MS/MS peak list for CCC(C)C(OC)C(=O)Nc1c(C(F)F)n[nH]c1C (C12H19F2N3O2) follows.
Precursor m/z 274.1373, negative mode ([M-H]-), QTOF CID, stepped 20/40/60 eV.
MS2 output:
109.066[15] C7H9O-;162.031[9];174.067[8] C9H8N3O-;177.054[8] C8H7N3O2-;203.107[12];204.114[14] C11H14N3O-;234.125[100] C12H16N3O2-;254.132[4] C12H17FN3O2-
Collision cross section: 161.0
